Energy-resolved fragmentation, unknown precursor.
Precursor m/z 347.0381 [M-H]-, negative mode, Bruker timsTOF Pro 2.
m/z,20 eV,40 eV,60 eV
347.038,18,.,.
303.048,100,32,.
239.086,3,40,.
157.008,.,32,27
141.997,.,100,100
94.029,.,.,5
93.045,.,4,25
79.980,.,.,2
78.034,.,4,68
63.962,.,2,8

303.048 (C11H15N2O4S2-) rules the low-energy spectrum, and 141.997 (C5H4NO2S-) rules the high-energy one.
Major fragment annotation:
303.048 C11H15N2O4S2-, 239.086 C11H15N2O2S-, 157.008 C5H5N2O2S-, 141.997 C5H4NO2S-, 78.034 C5H4N-
State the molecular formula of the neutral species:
C12H16N2O6S2
Title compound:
5-{[(1,1-dioxo-1lambda6-thian-4-yl)methyl]sulfamoyl}pyridine-2-carboxylic acid
SMILES:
O=C(O)c1ccc(S(=O)(=O)NCC2CCS(=O)(=O)CC2)cn1
